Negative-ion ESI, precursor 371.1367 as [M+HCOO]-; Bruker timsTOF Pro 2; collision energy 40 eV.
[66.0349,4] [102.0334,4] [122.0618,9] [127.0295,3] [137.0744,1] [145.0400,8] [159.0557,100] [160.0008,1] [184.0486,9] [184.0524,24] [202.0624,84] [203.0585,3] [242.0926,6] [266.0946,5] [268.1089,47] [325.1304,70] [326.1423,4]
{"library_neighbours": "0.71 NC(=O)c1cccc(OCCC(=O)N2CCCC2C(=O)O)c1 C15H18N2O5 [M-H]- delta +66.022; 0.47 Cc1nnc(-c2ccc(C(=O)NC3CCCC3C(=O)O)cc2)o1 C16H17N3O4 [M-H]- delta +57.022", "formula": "C17H18N4O3", "fragments": "325.1304 C17H17N4O3-; 268.1089 C15H14N3O2-; 242.0926 C13H12N3O2-; 202.0624 C10H8N3O2-; 184.0524 C10H6N3O-; 159.0557 C9H7N2O-; 145.0400 C8H5N2O-; 122.0618 C7H8NO-", "smiles": "Cc1nnc(-c2cccc(C(=O)NC3CC(=O)N(C4CC4)C3)c2)o1", "name": "N-(1-cyclopropyl-5-oxopyrrolidin-3-yl)-3-(5-methyl-1,3,4-oxadiazol-2-yl)benzamide"}
